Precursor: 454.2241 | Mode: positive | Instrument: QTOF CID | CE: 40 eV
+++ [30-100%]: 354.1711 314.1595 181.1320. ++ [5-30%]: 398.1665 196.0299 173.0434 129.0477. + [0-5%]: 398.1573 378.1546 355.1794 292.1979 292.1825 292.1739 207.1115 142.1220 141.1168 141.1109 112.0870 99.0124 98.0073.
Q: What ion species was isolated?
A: [M+Na]+
Q: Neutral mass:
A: 431.2344
Q: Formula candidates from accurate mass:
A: C19H31F2N5O4 (+1.1 ppm), C16H36Cl2FN7O (+1.5 ppm), C15H35F2N7OS2 (+8.4 ppm); 88 CHNOPSFCl formulas within 10 ppm
Q: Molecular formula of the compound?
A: C19H31F2N5O4
Q: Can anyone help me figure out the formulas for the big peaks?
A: 354.1711 C14H23F2N5NaO2+; 196.0299 C6H5F2N3NaO+; 181.1320 C8H18N2NaO+
Q: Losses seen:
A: C5H8O2 (a Boc group, as isobutene + CO2) to 354.1711
Q: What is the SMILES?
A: COCC1(CNC(=O)Nc2cn(C)nc2C(F)F)CCN(C(=O)OC(C)(C)C)CC1
